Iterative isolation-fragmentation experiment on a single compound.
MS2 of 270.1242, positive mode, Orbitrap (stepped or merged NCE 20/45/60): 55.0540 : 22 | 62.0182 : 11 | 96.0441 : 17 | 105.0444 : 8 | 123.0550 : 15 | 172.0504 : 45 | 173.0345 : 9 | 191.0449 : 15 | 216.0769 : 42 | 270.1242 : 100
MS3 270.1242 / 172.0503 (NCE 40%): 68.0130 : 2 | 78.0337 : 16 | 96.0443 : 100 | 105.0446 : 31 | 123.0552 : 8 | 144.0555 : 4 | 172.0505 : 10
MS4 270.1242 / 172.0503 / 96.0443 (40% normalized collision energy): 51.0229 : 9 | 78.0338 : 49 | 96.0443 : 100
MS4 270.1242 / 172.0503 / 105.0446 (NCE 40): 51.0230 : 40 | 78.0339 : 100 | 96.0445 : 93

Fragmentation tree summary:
C15H16N3O2+, minus C6H10O gives C9H6N3O+, minus C4N2 gives C5H6NO+
Precursor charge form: [M+H-H2O]+. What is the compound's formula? C15H17N3O3. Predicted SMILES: O=C(c1cnc2ccccn2c1=O)N(CCO)C1CCC1. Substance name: N-cyclobutyl-N-(2-hydroxyethyl)-4-oxo-4H-pyrido[1,2-a]pyrimidine-3-carboxamide.
